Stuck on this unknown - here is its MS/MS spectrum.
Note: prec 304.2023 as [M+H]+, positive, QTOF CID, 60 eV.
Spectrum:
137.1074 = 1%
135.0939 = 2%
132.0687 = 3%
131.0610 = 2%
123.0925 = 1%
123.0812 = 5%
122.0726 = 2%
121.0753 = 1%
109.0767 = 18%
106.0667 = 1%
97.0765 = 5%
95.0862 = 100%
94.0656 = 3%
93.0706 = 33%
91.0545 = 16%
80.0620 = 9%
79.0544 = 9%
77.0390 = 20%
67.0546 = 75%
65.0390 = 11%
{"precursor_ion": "C17H26N3O2+", "formula": "C17H25N3O2", "groups": "amide, pyrazole", "smiles": "Cc1c(C2OCCC2NC(=O)C2=CCCCCC2)cnn1C"}
